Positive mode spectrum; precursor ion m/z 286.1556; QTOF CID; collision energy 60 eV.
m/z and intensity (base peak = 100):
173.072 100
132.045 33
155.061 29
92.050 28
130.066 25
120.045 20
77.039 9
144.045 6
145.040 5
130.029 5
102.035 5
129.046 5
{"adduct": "[M+H]+", "formula": "C16H19N3O2", "smiles": "CC(NC(=O)CCc1nc2ccccc2c(=O)[nH]1)C1CC1", "name": "N-(1-cyclopropylethyl)-3-(4-oxo-3,4-dihydroquinazolin-2-yl)propanamide"}
